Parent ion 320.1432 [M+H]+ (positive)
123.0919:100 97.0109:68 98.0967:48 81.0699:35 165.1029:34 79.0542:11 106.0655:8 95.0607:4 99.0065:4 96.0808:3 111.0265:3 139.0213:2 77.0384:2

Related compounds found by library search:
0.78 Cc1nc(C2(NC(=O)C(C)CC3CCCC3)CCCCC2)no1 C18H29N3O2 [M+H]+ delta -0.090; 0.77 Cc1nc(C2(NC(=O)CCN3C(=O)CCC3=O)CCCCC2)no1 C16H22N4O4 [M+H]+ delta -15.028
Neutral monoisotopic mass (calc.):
319.1354
Formula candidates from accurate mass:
C16H21N3O2S (+1.5 ppm), C13H25ClF3NS (+3.4 ppm), C14H26NO3PS (-3.7 ppm), C9H18FN9OS (+6.3 ppm), C9H21F3N5O2P (-8.1 ppm); 42 CHNOPSFCl formulas within 10 ppm
What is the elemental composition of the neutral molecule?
C16H21N3O2S
Neutral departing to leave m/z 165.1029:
C7H9NOS
Structure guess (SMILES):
Cc1nc(C2(NC(=O)CCc3cccs3)CCCCC2)no1
Instrument:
Bruker timsTOF Pro 2
Energy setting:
40 eV
Collision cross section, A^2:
168.3
